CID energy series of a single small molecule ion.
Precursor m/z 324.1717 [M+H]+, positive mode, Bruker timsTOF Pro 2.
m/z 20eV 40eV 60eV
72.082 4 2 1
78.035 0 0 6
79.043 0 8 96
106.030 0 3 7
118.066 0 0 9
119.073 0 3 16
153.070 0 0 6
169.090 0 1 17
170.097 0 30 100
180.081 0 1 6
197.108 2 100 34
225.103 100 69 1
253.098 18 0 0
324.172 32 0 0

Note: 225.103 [C14H13N2O+] is the top peak at low CE, replaced by 170.097 [C12H12N+] once the energy is high.
FRAGMENTS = 253.098 C15H13N2O2+, 225.103 C14H13N2O+, 197.108 C13H13N2+, 170.097 C12H12N+, 169.090 C12H11N+, 119.073 C8H9N+, 79.043 C5H5N+
FORMULA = C19H21N3O2
SMILES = O=C(NC(Cc1ccccc1)C(=O)N1CCCC1)c1ccncc1
NAME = N-[1-oxo-3-phenyl-1-(pyrrolidin-1-yl)propan-2-yl]pyridine-4-carboxamide
